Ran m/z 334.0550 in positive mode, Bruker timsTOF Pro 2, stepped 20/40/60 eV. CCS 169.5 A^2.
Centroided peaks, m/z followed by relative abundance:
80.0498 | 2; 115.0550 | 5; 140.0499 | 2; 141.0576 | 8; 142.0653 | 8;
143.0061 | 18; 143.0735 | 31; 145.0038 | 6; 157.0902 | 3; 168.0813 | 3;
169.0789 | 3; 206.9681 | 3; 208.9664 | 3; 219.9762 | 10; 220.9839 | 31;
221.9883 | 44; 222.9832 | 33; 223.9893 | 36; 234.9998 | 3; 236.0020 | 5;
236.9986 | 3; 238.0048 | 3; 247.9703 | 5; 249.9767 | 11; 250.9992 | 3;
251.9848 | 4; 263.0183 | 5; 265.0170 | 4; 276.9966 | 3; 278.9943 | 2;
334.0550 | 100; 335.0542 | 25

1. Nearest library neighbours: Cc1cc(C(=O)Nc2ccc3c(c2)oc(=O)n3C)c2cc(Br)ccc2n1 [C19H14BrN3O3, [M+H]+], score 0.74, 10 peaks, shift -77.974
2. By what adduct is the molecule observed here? [M+H]+
3. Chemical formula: C15H16BrN3O
4. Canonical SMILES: c1cc2nc(C)cc(C(=O)N3CCC(N)C3)c2cc1Br
